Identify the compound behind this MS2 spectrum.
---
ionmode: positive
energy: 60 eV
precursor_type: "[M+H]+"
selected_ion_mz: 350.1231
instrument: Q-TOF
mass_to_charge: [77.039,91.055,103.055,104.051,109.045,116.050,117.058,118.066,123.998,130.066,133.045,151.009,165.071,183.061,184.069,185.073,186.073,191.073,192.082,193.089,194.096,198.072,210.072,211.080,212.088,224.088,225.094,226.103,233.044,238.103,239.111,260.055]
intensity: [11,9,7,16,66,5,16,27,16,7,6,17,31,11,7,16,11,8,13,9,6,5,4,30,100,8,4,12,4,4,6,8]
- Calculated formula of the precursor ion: C18H21FNO3S+
- Fragmentation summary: 260.055 C14H11FNOS+; 226.103 C15H13FN+; 224.088 C15H11FN+; 212.088 C14H11FN+; 165.071 C10H10FO+; 118.066 C8H8N+; 109.045 C7H6F+; 91.055 C7H7+
- formula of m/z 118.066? C8H8N+
- Is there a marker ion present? 109.045 = fluorobenzyl; 91.055 = benzyl/tropylium
- What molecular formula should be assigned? C18H20FNO3S
- Annotation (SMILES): CCS(=O)(=O)c1ccc(N2CCOC(c3ccccc3F)C2)cc1
